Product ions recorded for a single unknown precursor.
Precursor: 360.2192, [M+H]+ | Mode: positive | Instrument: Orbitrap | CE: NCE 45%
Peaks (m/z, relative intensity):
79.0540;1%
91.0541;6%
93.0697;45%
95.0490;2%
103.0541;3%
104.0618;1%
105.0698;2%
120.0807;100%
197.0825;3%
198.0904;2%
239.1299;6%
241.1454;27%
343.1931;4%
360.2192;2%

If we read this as [M+H]+, the neutral should be 360.2192 - 1.0073 = 359.2119 Da.
14 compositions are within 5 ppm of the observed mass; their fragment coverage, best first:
C19H26FN5O -0.6 ppm, 100%
C22H25N5 +2.6 ppm, 99%
C18H30FNO5 +3.1 ppm, 98%
Parsimony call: C22H25N5 (+2.6 ppm, RDBE 13) beats C19H26FN5O, which covers the fragments equally but needs more heteroatom kinds.
Product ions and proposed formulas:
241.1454 C14H17N4+, loss of C8H9N
239.1299 C14H15N4+, loss of C8H11N
120.0807 C8H10N+, loss of C14H16N4
93.0697 C7H9+, loss of C15H17N5
91.0541 C7H7+, loss of C15H19N5; benzyl/tropylium
Which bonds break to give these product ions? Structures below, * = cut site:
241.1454 *n1c(CCCC)nc2c(N)nc3ccccc3c21
239.1299 *n1c(CCCC)nc2c(N)nc3ccccc3c21
120.0807 *Cc1ccc(CN)cc1
The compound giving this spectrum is TLR7/8 agonist 1, C22H25N5, SMILES CCCCc1nc2c(N)nc3ccccc3c2n1Cc1ccc(CN)cc1.
